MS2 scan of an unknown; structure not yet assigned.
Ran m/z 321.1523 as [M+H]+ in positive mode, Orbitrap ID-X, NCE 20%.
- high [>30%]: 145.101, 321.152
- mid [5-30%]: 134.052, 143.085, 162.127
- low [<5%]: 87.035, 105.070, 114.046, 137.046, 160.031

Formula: C16H18F2N4O
Smiles: Cc1ccccc1CC1CN(C(=O)Nc2cnn(C(F)F)c2)C1
